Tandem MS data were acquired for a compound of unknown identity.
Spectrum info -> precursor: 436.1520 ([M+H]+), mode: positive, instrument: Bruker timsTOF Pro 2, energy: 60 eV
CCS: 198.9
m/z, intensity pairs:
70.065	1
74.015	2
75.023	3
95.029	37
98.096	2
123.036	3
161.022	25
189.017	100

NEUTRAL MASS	435.1440
PRECURSOR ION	C18H25F3N3O4S+
FORMULA	C18H24F3N3O4S
GROUPS	amide; sulfonamide; benzene ring; piperazine; trifluoromethyl
SMILES	O=C(c1ccc(OC(F)(F)F)cc1)N1CCN(S(=O)(=O)N2CCCCCC2)CC1
NAME	1-({4-[4-(trifluoromethoxy)benzoyl]piperazin-1-yl}sulfonyl)azepane
